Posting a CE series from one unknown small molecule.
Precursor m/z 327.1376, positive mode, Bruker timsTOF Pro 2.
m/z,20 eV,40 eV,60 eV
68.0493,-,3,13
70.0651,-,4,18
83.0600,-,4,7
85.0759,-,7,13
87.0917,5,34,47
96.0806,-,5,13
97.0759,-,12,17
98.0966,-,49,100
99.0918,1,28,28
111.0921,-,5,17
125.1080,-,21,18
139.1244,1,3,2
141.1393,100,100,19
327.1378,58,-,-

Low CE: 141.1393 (C8H17N2+) most intense. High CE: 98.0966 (C6H12N+) most intense.
1. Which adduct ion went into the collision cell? [M+H]+
2. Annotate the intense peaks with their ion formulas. 141.1393 C8H17N2+, 125.1080 C7H13N2+, 111.0921 C6H11N2+, 99.0918 C5H11N2+, 98.0966 C6H12N+, 97.0759 C5H9N2+, 96.0806 C6H10N+, 87.0917 C4H11N2+
3. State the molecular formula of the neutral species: C15H22N2O4S
4. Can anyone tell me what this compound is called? 2-{[4-(cyclopropylmethyl)piperazin-1-yl]sulfonyl}-3-methoxyphenol
5. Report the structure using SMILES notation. COc1cccc(O)c1S(=O)(=O)N1CCN(CC2CC2)CC1
